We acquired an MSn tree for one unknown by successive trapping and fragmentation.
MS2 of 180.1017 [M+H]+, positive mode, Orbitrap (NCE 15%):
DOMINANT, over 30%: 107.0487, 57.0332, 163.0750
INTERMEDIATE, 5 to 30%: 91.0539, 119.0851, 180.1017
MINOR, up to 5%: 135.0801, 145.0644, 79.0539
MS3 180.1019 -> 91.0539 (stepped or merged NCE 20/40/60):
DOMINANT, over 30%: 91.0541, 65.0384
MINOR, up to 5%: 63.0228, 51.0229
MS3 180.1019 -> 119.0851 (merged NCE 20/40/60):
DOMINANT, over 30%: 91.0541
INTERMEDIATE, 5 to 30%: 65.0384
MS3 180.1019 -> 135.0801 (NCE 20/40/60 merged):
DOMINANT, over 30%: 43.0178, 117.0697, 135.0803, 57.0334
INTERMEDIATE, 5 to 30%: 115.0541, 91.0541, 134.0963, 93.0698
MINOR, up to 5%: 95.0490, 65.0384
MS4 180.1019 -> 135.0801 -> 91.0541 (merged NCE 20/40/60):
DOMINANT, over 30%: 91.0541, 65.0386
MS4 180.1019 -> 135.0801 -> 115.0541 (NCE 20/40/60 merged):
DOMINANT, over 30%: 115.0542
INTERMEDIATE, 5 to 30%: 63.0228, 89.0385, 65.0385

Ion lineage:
C10H14NO2+ -(C3H7NO2)-> C7H7+
C10H14NO2+ -(CH3NO2)-> C9H11+
C10H14NO2+ -(CH3NO)-> C9H11O+ -(C2H4O)-> C7H7+
C10H14NO2+ -(CH3NO)-> C9H11O+ -(H4O)-> C9H7+
1. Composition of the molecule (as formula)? C10H13NO2
2. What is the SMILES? CC(C(=O)O)C(N)c1ccccc1
